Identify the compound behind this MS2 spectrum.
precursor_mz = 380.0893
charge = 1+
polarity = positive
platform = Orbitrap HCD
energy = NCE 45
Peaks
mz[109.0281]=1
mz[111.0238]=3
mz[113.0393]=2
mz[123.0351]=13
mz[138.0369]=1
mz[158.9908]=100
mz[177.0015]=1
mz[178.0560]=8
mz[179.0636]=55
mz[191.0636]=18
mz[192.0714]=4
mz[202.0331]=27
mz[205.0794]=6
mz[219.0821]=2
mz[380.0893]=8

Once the [M+H]+ adduct is accounted for, M = 380.0893 - 1.0073 = 379.0820 Da.
Tolerance 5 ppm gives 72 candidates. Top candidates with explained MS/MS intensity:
C13H14F4N5O2P -0.3 ppm, 100%
C17H18FN3O2S2 -1.1 ppm, 99%
C14H16F3N3O4S +1.7 ppm, 100%
C10H18N7O5PS -2.0 ppm, 100%
In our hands C17H18FN3O2S2 and C13H14F4N5O2P covered the product ions equally; we went with C17H18FN3O2S2 (-1.1 ppm, RDBE 10).
Sub-formulas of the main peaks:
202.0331 C8H9FNO2S+, loss of C9H10N2S
191.0636 C10H11N2S+, loss of C7H8FNO2S
179.0636 C9H11N2S+, loss of C8H8FNO2S
178.0560 C9H10N2S+, loss of C8H9FNO2S
158.9908 C6H4FO2S+, loss of C11H15N3S
Correct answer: Cc1nn(CCNS(=O)(=O)c2ccccc2F)c(C)c1-c1cccs1 with formula C17H18FN3O2S2
